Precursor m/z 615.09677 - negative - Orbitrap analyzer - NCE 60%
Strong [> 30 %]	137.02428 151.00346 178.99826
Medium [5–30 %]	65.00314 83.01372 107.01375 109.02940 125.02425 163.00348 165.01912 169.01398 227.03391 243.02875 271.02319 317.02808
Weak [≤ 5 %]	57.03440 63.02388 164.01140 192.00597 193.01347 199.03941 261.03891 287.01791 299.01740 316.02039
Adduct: [M-H]-
Formula: C28H24O16
Smiles: CC1OC(Oc2c(-c3cc(O)c(O)c(O)c3)oc3cc(O)cc(O)c3c2=O)C(OC(=O)c2cc(O)c(O)c(O)c2)C(O)C1O
Name: Gallomyricitrin
